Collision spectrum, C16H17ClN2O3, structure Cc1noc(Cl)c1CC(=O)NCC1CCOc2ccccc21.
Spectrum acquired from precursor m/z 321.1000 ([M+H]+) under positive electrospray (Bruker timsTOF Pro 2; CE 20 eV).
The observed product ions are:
strong (>30%): 147.0805 [C10H11O+]
medium (5-30%): 91.0560 [C7H7+] 147.0917 [C9H11N2+] 164.1048 321.0994 [C16H18ClN2O3+]
weak (<5%): 203.0380
